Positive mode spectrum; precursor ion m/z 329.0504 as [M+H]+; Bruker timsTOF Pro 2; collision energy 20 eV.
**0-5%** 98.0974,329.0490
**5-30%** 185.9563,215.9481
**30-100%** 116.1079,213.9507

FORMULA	C13H17BrN2O3
SMILES	O=C(Cn1cc(Br)ccc1=O)N1CCCC(O)CC1
